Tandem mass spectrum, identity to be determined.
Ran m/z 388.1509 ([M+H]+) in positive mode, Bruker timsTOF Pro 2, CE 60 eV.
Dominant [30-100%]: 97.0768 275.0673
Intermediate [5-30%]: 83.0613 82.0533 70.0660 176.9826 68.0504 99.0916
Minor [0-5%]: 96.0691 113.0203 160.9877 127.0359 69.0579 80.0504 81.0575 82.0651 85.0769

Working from [M+H]+: M = 388.1509 - 1.0073 = 387.1436 Da.
Accurate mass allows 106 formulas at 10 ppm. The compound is C17H23F2N3O3S (+2.1 ppm, 7 rings plus double bonds).
Candidate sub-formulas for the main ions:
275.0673 C11H13F2N2O2S+, loss of C6H11NO
176.9826 C6H3F2O2S+, loss of C11H21N3O
97.0768 C5H9N2+, loss of C12H15F2NO3S
83.0613 C4H7N2+, loss of C13H17F2NO3S
82.0533 C4H6N2+, loss of C13H18F2NO3S
70.0660 C4H8N+, loss of C13H16F2N2O3S
68.0504 C4H6N+, loss of C13H18F2N2O3S
Candidate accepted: O=C(CN1CCN(S(=O)(=O)c2cc(F)ccc2F)CC1)N1CCCCC1, C17H23F2N3O3S.
